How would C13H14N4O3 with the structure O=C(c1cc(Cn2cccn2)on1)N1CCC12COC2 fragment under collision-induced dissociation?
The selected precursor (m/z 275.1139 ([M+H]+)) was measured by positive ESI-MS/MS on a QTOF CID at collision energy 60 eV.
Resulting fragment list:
81.046;999 [C4H5N2+]
80.013;718 [C4H2NO+]
119.038;350
118.053;349 [C7H6N2+]
105.046;232 [C6H5N2+]
78.034;196 [C5H4N+]
148.051;182 [C7H6N3O+]
132.062;170
80.049;169 [C5H6N+]
78.012;144 [C5H2O+]
118.040;129 [C6H4N3+]
91.043;117 [C6H5N+]
CCS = 158.5
